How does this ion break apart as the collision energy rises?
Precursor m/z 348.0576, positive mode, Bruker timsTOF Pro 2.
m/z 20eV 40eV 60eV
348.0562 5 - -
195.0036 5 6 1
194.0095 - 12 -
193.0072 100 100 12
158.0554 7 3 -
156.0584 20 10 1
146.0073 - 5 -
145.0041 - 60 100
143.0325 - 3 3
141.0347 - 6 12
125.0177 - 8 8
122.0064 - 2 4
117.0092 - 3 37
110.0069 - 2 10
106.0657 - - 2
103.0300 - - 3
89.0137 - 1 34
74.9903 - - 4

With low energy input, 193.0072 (C8H5N2O2S+) is the prominent product ion; with high energy input, 145.0041 (C7HN2O2+) is.
1. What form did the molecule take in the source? [M+H]+
2. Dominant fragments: 193.0072 C8H5N2O2S+, 145.0041 C7HN2O2+, 117.0092 C6HN2O+, 110.0069 C5H4NS+, 89.0137 C5HN2+
3. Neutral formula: C16H14ClN3O2S
4. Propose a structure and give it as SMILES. CSc1[nH]c(=O)c(C(=O)N(C)c2ccc(C)c(Cl)c2)cc1C#N
5. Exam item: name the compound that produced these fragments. N-(3-chloro-4-methylphenyl)-5-cyano-N-methyl-6-(methylsulfanyl)-2-oxo-1,2-dihydropyridine-3-carboxamide
